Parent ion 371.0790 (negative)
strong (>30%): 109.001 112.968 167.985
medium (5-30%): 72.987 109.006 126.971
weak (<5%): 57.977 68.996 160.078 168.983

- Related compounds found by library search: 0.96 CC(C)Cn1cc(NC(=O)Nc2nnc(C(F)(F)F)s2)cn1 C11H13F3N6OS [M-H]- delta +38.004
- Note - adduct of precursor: [M-H]-
- Neutral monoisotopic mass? 372.0868
- Identify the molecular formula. C15H15F3N4O2S
- Structure, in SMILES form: COc1ccc(C(NC(=O)Nc2nnc(C(F)(F)F)s2)C2CC2)cc1
- Instrument: Bruker timsTOF Pro 2
- Energy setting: 60 eV
- Collision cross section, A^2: 189.2
